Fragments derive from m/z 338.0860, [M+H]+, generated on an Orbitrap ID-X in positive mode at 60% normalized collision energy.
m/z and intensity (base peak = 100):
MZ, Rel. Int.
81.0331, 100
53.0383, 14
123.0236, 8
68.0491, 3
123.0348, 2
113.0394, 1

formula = C16H16FNO4S
rdbe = 9
smiles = O=C(c1cccc(F)c1)N1CCC(S(=O)(=O)Cc2ccco2)C1
